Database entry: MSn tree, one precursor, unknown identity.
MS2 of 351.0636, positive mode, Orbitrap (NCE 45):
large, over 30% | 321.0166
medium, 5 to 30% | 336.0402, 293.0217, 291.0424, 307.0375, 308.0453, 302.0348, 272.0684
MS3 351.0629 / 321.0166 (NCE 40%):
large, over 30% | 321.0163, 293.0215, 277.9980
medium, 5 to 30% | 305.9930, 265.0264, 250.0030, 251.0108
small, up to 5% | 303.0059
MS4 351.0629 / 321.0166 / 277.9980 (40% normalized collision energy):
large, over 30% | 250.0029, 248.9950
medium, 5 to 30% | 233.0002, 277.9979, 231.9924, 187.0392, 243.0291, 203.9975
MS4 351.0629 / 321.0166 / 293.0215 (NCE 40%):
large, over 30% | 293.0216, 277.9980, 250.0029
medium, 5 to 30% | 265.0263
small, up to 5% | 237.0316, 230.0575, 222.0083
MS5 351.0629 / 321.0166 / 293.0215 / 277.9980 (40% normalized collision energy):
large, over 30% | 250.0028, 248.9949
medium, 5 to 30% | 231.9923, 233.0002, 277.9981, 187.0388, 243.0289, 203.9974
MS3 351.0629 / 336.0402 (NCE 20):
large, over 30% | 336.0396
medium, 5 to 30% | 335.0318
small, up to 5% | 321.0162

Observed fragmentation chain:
C17H16ClO6+, minus C2H6 gives C15H10ClO6+, minus C2H3O gives C13H7ClO5+
C17H16ClO6+, minus C2H6 gives C15H10ClO6+, minus CO gives C14H10ClO5+, minus CH3 gives C13H7ClO5+
C17H16ClO6+, minus CH3 gives C16H13ClO6+
adduct	[M+H]+
formula	C17H15ClO6
class	Benzofurans
name	Dehydrogriseofulvin
smiles	O=C1C=C(C)C2(Oc3c(Cl)c(OC)cc(OC)c3C2=O)C(OC)=C1
